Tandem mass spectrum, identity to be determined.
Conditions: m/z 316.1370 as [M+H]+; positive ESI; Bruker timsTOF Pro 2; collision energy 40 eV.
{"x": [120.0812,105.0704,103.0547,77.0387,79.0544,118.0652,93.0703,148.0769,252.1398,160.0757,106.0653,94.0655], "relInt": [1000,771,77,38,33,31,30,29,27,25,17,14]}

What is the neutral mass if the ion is [M+H]+? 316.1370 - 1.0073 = 315.1297 Da.
Taking C18H21NO2S from the 41 candidates at 10 ppm (+1.3 ppm error, RDBE 9).
The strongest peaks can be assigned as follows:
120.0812 C8H10N+, loss of C10H12O2S
105.0704 C8H9+, loss of C10H13NO2S
103.0547 C8H7+, loss of C10H15NO2S
79.0544 C6H7+, loss of C12H15NO2S
77.0387 C6H5+, loss of C12H17NO2S; phenyl
Spectrum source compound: Cc1ccc(CC(=O)Nc2cccc(CS(C)=O)c2C)cc1, C18H21NO2S.
